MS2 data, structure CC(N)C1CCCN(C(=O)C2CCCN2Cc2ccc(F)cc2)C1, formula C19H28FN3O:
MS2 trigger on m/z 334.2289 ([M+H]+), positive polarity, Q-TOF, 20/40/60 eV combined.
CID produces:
| m/z | Int. | label |
| :-: | :-: | :-: |
| 83.0296 | 3 |  |
| 109.0454 | 100 | C7H6F+ |
| 178.1033 | 71 | C11H13FN+ |
| 334.2297 | 60 | C19H29FN3O+ |
Ion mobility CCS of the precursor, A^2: 177.6
